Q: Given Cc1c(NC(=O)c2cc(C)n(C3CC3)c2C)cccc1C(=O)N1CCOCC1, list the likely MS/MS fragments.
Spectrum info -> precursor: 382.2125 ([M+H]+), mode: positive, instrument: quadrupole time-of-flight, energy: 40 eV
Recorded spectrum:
• 94.0651(5%) (C6H8N+)
• 95.0729(8%) (C6H9N+)
• 108.0811(3%) (C7H10N+)
• 121.0886(4%) (C8H11N+)
• 134.0967(2%) (C9H12N+)
• 136.1125(75%) (C9H14N+)
• 160.0395(3%) (C9H6NO2+)
• 162.0919(100%) (C10H12NO+)
• 295.1433(4%) (C18H19N2O2+)
